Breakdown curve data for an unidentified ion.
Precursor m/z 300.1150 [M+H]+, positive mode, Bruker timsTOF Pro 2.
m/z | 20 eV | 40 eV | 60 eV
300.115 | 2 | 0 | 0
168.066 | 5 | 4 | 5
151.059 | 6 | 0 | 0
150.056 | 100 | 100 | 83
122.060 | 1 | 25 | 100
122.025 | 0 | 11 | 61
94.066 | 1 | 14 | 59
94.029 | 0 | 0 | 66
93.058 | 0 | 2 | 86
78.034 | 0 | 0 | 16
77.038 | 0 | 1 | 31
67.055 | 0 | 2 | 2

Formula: C16H14FN3O2
Smiles: c1(F)cc(-c2noc(-c3coc(C4CCC4)n3)n2)ccc1C
Name: 5-(2-cyclobutyl-1,3-oxazol-4-yl)-3-(3-fluoro-4-methylphenyl)-1,2,4-oxadiazole
